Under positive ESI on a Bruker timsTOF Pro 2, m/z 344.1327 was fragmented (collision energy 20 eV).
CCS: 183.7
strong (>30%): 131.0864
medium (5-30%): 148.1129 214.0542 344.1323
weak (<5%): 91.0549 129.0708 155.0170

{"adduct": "[M+H]+", "formula": "C19H21NO3S", "precursor_ion": "C19H22NO3S+", "rdbe": "10", "smiles": "Cc1cccc(S(=O)(=O)CC(=O)NC(c2ccccc2)C2CC2)c1"}
